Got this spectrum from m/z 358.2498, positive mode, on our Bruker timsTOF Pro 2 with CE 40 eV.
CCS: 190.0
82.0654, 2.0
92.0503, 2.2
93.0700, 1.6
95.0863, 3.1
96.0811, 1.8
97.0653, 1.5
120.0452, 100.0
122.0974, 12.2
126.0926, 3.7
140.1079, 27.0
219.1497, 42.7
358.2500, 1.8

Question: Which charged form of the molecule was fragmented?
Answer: [M+H]+
Question: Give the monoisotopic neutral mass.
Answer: 357.2416
Question: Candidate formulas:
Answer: C16H34F3N3S (-0.1 ppm), C12H33FN7O2P (+2.2 ppm), C21H31N3O2 (+2.5 ppm), C20H36ClNO2 (-2.6 ppm), C15H33F2N3O4 (-3.9 ppm); 21 CHNOPSFCl formulas within 10 ppm
Question: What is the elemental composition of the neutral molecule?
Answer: C21H31N3O2
Question: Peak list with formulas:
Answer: 219.1497 C13H19N2O+; 140.1079 C8H14NO+; 120.0452 C7H6NO+
Question: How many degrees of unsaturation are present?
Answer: 8
Question: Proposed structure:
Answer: O=C(CCC1CCNCC1)Nc1ccc(C(=O)N2CCCCCC2)cc1
